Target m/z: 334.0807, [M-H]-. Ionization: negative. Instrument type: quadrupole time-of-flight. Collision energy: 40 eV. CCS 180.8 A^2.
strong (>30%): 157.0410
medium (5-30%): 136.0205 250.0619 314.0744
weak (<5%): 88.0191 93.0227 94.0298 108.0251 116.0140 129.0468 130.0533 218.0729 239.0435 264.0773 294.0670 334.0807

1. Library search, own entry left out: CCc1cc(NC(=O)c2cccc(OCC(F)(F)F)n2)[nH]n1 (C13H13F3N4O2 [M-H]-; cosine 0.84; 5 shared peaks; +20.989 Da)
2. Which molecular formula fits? C16H12F3N3O2
3. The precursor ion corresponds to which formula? C16H11F3N3O2-
4. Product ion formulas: 250.0619 C14H8N3O2-, 157.0410 C9H5N2O-, 136.0205 C7H3FNO-
5. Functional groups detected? amide; benzene ring; pyridine; indole; trifluoromethyl
6. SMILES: O=C(Nc1ccc2[nH]ccc2c1)c1cccc(OCC(F)(F)F)n1
